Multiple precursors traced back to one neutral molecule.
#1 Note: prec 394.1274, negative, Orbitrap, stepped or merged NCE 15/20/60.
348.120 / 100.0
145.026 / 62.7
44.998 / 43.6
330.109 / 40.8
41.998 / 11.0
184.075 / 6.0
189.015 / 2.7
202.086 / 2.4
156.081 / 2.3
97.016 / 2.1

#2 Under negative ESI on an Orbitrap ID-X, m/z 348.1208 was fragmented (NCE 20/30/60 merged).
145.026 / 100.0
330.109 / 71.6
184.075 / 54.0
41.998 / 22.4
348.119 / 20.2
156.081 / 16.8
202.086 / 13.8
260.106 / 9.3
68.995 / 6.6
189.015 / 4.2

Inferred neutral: 349.1292 from 394.1274 as [M+HCOO]-, 349.1281 from 348.1208 as [M-H]-
Question: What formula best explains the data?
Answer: C19H18F3NO2
Question: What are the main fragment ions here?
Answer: from the [M+HCOO]- precursor, 348.120 C19H17F3NO2-; 41.998 CNO-
Question: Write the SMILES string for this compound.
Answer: O=C(NCC1(O)CCc2ccccc2C1)c1ccccc1C(F)(F)F
